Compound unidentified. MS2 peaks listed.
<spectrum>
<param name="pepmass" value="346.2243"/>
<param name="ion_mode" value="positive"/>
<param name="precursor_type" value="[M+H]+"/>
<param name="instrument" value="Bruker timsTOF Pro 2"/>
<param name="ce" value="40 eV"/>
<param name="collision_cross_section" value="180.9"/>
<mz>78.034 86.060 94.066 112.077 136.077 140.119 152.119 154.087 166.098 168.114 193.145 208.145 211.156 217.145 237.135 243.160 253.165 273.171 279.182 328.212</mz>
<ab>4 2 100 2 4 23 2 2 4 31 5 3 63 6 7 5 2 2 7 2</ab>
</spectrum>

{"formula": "C18H27N5O2", "smiles": "CC(CC(=O)N1CCOC(c2nc(C(C)(C)C)n[nH]2)C1)n1cccc1"}
